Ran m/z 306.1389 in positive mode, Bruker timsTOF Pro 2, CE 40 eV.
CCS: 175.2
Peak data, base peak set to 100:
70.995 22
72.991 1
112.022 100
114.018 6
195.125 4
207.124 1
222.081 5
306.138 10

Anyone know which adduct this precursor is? [M+H]+
Anyone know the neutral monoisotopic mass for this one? 305.1310
Precursor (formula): C14H20N5OS+
Exercise: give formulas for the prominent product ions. 222.081 C9H12N5S+, 195.125 C9H15N4O+, 112.022 C5H6NS+
Identify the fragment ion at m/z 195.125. C9H15N4O+
Give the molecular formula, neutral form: C14H19N5OS
In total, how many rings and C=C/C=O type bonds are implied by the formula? 8
Tentative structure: Cc1nc(CNc2nccc(NC3CCCOC3)n2)cs1
